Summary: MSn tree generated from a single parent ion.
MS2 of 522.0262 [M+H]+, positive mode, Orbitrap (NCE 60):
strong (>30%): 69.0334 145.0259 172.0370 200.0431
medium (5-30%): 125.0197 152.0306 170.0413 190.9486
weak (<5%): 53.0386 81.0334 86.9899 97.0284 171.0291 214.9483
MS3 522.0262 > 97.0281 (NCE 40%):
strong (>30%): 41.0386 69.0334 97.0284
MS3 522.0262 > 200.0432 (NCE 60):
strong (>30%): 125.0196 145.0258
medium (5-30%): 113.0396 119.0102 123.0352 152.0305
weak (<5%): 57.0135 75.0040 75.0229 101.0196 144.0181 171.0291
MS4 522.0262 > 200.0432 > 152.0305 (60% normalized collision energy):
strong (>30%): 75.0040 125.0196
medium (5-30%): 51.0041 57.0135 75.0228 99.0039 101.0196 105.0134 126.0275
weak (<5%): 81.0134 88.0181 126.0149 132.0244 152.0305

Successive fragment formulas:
C20H17Cl2F3N3O4S+ -(C15H12Cl2F3N3O2S)-> C5H5O2+
Question: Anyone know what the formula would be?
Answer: C20H16Cl2F3N3O4S
Question: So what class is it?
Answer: Triazoles
Question: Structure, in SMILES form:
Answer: OCC1OC(Sc2ccc(Cl)c(Cl)c2)C(O)C(n2cc(-c3cc(F)c(F)c(F)c3)nn2)C1O
